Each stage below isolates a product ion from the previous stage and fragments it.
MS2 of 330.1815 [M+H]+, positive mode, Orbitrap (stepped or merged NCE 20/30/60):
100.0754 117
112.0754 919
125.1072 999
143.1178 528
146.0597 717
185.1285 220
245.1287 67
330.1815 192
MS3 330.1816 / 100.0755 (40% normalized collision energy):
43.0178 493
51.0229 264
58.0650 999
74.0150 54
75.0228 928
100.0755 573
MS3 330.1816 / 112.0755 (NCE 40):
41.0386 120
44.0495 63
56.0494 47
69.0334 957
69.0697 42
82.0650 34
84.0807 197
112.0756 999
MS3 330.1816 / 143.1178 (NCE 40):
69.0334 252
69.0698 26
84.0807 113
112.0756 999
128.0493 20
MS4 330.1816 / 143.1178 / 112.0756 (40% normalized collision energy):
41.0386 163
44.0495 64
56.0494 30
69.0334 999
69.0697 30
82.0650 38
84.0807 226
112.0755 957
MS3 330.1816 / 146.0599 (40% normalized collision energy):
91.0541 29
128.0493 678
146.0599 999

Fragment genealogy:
C18H24N3O3+, minus C13H14N2O2 gives C5H10NO+
C18H24N3O3+, minus C12H14N2O2 gives C6H10NO+
C18H24N3O3+, minus C11H9NO2 gives C7H15N2O+, minus CH5N gives C6H10NO+
C18H24N3O3+, minus C9H16N2O2 gives C9H8NO+
Formula: C18H23N3O3
Smiles: N1(CCN(C)C(=O)CC2CC(=O)Nc3ccccc32)CCCC1=O
